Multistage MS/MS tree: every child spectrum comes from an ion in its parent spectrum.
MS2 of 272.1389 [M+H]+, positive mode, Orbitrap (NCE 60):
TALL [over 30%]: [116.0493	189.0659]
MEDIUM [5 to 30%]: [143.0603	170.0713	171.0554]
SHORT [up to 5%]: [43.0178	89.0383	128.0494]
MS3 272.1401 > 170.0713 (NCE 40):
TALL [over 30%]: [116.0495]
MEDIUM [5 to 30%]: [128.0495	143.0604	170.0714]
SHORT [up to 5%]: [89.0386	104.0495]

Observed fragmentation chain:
C15H18N3O2+ -(C5H10O2)-> C10H8N3+
- MolecularFormula: C15H17N3O2
- Structure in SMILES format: CC1(CNC(=O)c2cnc(-c3ccccc3)[nH]2)COC1
- Title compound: N-[(3-methyloxetan-3-yl)methyl]-2-phenyl-1H-imidazole-4-carboxamide
